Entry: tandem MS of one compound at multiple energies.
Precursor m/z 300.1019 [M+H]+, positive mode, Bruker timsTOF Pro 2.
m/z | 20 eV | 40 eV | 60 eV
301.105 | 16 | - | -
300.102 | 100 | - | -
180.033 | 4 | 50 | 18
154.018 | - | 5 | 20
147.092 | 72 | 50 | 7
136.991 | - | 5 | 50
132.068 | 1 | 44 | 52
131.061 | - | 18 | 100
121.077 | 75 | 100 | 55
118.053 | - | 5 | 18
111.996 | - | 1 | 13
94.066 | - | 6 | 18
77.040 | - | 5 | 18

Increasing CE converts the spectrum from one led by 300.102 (C15H15ClN5+) to one led by 131.061 (C8H7N2+).
- Fragment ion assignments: 180.033 C8H7ClN3+, 154.018 C6H5ClN3+, 147.092 C9H11N2+, 136.991 C6H2ClN2+, 132.068 C8H8N2+, 131.061 C8H7N2+, 121.077 C7H9N2+, 118.053 C7H6N2+
- Formula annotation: C15H14ClN5
- Assigned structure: N#Cc1nc(N2CCCC(c3ccncn3)C2)ccc1Cl
